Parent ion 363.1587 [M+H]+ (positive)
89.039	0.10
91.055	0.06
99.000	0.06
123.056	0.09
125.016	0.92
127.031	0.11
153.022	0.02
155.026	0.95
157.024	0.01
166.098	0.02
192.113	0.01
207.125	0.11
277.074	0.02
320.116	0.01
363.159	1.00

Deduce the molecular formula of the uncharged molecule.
C18H23ClN4O2
Peak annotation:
207.125 C10H15N4O+, 155.026 C8H8ClO+, 127.031 C7H8Cl+, 125.016 C7H6Cl+, 123.056 C6H7N2O+, 99.000 C5H4Cl+, 91.055 C7H7+, 89.039 C7H5+
Functional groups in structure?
amide, methoxy, tertiary amine, benzene ring, piperazine, pyrazole, aryl chloride
Connectivity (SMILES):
COc1ccc(Cl)cc1CN1CCN(C(=O)c2n[nH]c(C)c2C)CC1
MS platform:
Bruker timsTOF Pro 2
CE:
20/40/60 eV combined
Collision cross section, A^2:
190.9
